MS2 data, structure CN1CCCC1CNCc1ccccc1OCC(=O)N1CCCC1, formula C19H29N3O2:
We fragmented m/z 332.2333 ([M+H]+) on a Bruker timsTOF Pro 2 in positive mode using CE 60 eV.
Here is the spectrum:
98.097, Intensität 100 (C6H12N+) / 84.081, Intensität 71 (C5H10N+) / 91.055, Intensität 50 (C7H7+) / 70.065, Intensität 37 (C4H8N+) / 121.065, Intensität 11 (C8H9O+) / 96.081, Intensität 10 (C6H10N+) / 112.076, Intensität 9 (C6H10NO+) / 93.070, Intensität 7 (C7H9+)
Ion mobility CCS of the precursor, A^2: 180.9
